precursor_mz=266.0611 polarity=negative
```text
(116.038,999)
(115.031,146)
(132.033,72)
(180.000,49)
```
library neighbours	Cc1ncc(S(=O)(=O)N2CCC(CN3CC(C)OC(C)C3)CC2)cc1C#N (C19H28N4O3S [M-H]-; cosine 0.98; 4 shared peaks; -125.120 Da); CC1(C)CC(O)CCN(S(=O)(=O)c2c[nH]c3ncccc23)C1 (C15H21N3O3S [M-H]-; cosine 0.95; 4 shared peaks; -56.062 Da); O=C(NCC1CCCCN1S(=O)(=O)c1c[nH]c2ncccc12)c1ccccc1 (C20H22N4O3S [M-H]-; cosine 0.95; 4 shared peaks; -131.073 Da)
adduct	[M-H]-
formula	C11H13N3O3S
precursor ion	C11H12N3O3S-
groups	alcohol, nitrile, sulfonamide, pyridine, pyrrolidine
smiles	Cc1ncc(S(=O)(=O)N2CCC(O)C2)cc1C#N
name	5-{[(3R)-3-hydroxypyrrolidin-1-yl]sulfonyl}-2-methylpyridine-3-carbonitrile
instrument	Bruker timsTOF Pro 2
collision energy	40 eV
